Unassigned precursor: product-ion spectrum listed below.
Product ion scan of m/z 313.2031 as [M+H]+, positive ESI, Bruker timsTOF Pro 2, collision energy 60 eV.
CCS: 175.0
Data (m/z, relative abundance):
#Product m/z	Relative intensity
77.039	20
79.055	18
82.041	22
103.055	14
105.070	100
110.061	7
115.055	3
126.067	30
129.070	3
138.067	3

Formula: C18H24N4O
Smiles: C1(C(Cc2ccccc2C)NCc2nnc3n2CCOC3)CC1
